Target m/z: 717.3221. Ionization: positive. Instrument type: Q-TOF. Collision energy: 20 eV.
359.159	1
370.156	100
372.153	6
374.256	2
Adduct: [2M+Na]+
Formula: C18H25N3O2S
